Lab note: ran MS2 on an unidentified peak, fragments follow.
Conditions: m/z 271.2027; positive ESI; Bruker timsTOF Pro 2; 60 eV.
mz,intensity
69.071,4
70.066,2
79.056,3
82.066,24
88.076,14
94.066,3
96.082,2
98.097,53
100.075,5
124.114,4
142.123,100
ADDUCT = [M+H]+
NEUTRAL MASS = 270.1943
PRECURSOR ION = C14H27N2O3+
FRAGMENTS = 142.123 C8H16NO+; 124.114 C8H14N+; 100.075 C5H10NO+; 98.097 C6H12N+; 88.076 C4H10NO+; 82.066 C5H8N+; 69.071 C5H9+
FORMULA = C14H26N2O3
RDBE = 3
GROUPS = lactone; alcohol; tertiary amine; piperidine
SMILES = CC1CC(N(C)CC2CCN(CCO)CC2)C(=O)O1
NAME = 3-({[1-(2-hydroxyethyl)piperidin-4-yl]methyl}(methyl)amino)-5-methyloxolan-2-one
